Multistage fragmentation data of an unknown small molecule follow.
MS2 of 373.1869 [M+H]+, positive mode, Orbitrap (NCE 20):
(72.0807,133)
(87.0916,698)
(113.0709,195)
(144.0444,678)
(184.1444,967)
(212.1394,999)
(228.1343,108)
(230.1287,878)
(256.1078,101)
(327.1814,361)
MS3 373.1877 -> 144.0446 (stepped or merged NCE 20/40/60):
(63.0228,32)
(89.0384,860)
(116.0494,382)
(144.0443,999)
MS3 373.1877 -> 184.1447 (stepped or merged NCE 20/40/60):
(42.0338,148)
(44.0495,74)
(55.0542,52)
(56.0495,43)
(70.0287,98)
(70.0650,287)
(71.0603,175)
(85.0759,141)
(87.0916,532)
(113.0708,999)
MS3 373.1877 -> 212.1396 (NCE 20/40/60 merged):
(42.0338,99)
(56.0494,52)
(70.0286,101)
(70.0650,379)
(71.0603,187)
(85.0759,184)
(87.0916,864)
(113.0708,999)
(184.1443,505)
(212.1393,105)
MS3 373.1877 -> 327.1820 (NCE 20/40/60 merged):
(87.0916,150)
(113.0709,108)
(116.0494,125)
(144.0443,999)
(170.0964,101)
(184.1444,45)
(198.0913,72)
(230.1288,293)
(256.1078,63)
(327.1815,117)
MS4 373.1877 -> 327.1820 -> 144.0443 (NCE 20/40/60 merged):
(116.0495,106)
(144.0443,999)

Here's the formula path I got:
C19H25N4O4+ -(C10H19N3O3)-> C9H6NO+
C19H25N4O4+ -(C10H7NO3)-> C9H18N3O+
C19H25N4O4+ -(C9H7NO2)-> C10H18N3O2+
C19H25N4O4+ -(CH2O2)-> C18H23N4O2+ -(C9H17N3O)-> C9H6NO+
1. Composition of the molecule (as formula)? C19H24N4O4
2. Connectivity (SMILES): CC(C)C(NC(=O)N1CCN(C(=O)c2cc3ccccc3[nH]2)CC1)C(=O)O
3. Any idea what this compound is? N-{[4-(1H-indol-2-ylcarbonyl)piperazin-1-yl]carbonyl}-L-valine
